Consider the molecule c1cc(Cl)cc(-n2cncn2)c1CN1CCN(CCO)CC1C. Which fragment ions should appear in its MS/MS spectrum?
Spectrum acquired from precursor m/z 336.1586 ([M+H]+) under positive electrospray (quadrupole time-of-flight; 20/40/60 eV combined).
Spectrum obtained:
88.077;2.6 <C4H10NO+>,103.043;4.2 <C7H5N+>,113.108;5.0 <C6H13N2+>,130.053;2.8,157.064;44.0,165.022;5.0,192.033;30.8 <C9H7ClN3+>,336.159;100.0 <C16H23ClN5O+>
